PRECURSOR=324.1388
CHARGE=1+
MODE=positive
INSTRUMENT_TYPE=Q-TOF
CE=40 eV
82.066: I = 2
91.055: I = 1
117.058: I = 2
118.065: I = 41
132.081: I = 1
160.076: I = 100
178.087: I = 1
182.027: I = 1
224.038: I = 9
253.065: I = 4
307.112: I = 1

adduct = [M+H]+
precursor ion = C15H22N3O3S+
formula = C15H21N3O3S
smiles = CC(=O)N1CCc2ccc(S(=O)(=O)N3CCCC(N)C3)cc21
